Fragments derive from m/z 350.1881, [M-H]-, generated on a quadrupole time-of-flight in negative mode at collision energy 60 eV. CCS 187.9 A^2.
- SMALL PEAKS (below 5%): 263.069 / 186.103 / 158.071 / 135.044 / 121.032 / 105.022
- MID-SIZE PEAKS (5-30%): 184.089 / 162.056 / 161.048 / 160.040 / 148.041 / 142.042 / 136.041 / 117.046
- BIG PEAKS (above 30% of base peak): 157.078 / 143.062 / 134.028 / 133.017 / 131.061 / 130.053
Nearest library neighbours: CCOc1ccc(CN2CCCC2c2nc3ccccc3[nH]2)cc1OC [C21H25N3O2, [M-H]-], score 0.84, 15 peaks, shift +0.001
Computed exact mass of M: 351.1947
Formulas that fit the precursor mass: C14H25N9S (0.0 ppm), C21H25N3O2 (+2.0 ppm), C13H30ClN7S (-5.2 ppm); 32 CHNOPSFCl formulas within 10 ppm
Suggest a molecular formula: C21H25N3O2
Structure, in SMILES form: CCOc1cc(CN2CCCC2c2nc3ccccc3[nH]2)ccc1OC
